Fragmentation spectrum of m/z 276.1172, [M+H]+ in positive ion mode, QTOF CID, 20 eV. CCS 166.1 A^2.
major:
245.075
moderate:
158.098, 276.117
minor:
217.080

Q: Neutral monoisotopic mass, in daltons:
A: 275.1092
Q: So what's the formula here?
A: C14H17N3OS
Q: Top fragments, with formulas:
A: 245.075 C13H13N2OS+; 217.080 C12H13N2S+
Q: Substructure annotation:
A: amide, thioether, benzene ring, imidazole
Q: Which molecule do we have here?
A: 2-{[1-(3,5-dimethylphenyl)-1H-imidazol-2-yl]sulfanyl}-N-methylacetamide
Q: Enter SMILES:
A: N(C)C(=O)CSc1nccn1-c1cc(C)cc(C)c1
